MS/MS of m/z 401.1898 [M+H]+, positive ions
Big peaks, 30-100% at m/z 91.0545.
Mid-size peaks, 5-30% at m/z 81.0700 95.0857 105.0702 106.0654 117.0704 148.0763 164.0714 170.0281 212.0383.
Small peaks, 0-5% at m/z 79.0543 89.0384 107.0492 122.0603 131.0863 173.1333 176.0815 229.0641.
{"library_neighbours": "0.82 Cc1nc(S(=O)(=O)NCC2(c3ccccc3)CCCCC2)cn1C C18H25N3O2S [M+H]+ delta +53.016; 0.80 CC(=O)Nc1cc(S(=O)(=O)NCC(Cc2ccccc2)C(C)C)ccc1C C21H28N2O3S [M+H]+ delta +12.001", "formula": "C22H28N2O3S", "precursor_ion": "C22H29N2O3S+", "smiles": "CC(=O)NCc1ccc(S(=O)(=O)NCC2(c3ccccc3)CCCCC2)cc1", "instrument": "Bruker timsTOF Pro 2", "collision_energy": "40 eV", "ccs": "192.1"}
